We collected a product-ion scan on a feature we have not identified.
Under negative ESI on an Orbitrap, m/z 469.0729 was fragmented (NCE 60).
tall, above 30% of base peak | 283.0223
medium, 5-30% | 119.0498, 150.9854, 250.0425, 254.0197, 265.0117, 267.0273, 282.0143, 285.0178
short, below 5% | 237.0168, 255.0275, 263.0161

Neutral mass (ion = [M-H]-): 469.0729 + 1.0073 = 470.0802 Da.
A 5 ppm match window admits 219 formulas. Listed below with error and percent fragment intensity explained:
C18H17F2N4O7P -0.2 ppm, 100%
C25H17F3O4S +0.5 ppm, 100%
C17H13F3N6O7 +0.8 ppm, 100%
The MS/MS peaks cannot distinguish C25H17F3O4S from C17H13F3N6O7. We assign C25H17F3O4S (+0.5 ppm error, RDBE 16).
Fragment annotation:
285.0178 C19H6FS-, loss of C6H10F2O4
119.0498 C8H7O-, loss of C17H9F3O3S
Substructure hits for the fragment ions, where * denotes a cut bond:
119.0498 *C=Cc1ccc(O*)cc1
Annotation: CC(F)(F)c1cc(F)ccc1-c1sc2cc(O)ccc2c1Oc1ccc(C=CC(=O)O)cc1, C25H17F3O4S
